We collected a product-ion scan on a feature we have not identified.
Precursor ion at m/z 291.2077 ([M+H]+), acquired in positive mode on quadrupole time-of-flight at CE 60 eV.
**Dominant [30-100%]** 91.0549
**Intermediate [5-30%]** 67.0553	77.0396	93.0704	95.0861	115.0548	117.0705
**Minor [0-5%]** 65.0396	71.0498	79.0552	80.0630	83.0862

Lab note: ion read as [M+H]+, so M = 291.2077 - 1.0073 = 290.2004 Da.
A 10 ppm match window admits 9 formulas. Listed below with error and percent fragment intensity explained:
C14H27FN2O3 -0.5 ppm, 89%
C17H26N2O2 +3.4 ppm, 100%
C10H23FN8O +8.7 ppm, 96%
Record: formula C17H26N2O2; mass accuracy +3.4 ppm; RDBE 6; chosen by fragment support.
Going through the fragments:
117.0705 C9H9+, loss of C8H18N2O2
95.0861 C7H11+, loss of C10H16N2O2
93.0704 C7H9+, loss of C10H18N2O2
91.0549 C7H7+, loss of C10H20N2O2; benzyl/tropylium
67.0553 C5H7+, loss of C12H20N2O2
Putative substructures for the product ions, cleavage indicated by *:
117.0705 *CCCc1ccccc1
93.0704 *Cc1ccccc1
91.0549 *Cc1ccccc1
Compound: 3-[(2-methyloxan-4-yl)methyl]-1-(3-phenylpropyl)urea. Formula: C17H26N2O2. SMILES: CC1CC(CNC(=O)NCCCc2ccccc2)CCO1.
